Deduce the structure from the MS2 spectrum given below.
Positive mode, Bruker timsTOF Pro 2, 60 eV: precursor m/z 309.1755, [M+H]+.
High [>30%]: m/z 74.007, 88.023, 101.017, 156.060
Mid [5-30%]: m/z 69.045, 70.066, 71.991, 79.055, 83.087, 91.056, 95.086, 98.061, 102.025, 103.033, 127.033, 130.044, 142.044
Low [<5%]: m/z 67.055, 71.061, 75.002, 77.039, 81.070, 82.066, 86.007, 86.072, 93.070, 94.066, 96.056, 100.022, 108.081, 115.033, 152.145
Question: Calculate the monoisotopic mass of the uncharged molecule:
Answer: 308.1671
Question: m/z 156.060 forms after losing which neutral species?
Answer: C9H15NO
Question: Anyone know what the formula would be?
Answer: C15H24N4OS
Question: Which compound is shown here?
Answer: 3-(cyclohexylmethyl)-4-(3-ethyl-1,2,4-thiadiazol-5-yl)piperazin-2-one
Question: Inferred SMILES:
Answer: CCc1nsc(N2CCNC(=O)C2CC2CCCCC2)n1
